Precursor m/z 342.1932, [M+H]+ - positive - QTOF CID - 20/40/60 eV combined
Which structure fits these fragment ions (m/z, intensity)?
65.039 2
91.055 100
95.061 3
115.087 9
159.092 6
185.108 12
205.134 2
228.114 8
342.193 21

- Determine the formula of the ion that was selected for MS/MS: C18H24N5O2+
- What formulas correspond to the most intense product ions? 228.114 C13H14N3O+, 185.108 C12H13N2+, 159.092 C10H11N2+, 115.087 C5H11N2O+, 91.055 C7H7+
- Interpret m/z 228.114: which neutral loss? C5H10N2O
- Which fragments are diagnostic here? 91.055 = benzyl/tropylium
- Formula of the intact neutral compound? C18H23N5O2
- double_bond_equivalents: 10
- What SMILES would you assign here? CCN1CN(C(=O)NC(C)c2cnn(Cc3ccccc3)c2)CC1=O
